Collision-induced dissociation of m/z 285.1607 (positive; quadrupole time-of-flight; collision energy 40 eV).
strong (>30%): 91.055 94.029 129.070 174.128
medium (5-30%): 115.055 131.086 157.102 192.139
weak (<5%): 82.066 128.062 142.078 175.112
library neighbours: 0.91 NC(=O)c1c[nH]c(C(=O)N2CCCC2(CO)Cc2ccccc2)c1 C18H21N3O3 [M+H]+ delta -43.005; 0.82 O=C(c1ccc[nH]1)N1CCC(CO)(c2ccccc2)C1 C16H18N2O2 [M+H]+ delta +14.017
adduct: [M+H]+
candidate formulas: C16H25ClO2 (-3.1 ppm), C17H20N2O2 (+3.3 ppm), C7H18F2N8O2 (+4.7 ppm), C9H24N4O4S (+5.6 ppm), C12H21ClN6 (+6.3 ppm); 22 CHNOPSFCl formulas within 10 ppm
formula: C17H20N2O2
rdbe: 9
smiles: O=C(c1ccc[nH]1)N1CCCC1(CO)Cc1ccccc1
